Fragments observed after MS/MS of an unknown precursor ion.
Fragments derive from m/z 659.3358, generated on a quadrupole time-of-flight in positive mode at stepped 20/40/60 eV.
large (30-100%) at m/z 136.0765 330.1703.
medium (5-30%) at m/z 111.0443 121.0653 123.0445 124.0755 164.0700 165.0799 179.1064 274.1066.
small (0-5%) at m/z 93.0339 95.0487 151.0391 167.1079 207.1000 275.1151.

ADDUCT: [2M+H]+
FORMULA: C19H23NO4
GROUPS: amide; methoxy; benzene ring
SMILES: COc1ccc(NC(=O)COc2cccc(OCC(C)C)c2)cc1
